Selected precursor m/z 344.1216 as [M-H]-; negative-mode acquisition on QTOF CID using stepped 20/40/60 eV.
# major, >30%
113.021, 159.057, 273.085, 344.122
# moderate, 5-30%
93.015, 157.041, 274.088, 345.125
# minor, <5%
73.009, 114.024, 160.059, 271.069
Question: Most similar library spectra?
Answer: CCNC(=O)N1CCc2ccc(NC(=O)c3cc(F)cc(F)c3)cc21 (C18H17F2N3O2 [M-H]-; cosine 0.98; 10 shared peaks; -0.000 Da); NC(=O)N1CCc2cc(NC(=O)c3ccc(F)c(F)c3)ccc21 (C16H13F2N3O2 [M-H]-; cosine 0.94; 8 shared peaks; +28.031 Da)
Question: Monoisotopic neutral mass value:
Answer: 345.1289
Question: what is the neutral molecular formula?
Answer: C18H17F2N3O2
Question: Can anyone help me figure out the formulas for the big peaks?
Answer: 273.085 C15H11F2N2O-, 271.069 C15H9F2N2O-, 159.057 C9H7N2O-, 113.021 C6H3F2-, 93.015 C6H2F-
Question: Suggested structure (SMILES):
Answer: CCNC(=O)N1CCc2ccc(NC(=O)c3ccc(F)c(F)c3)cc21
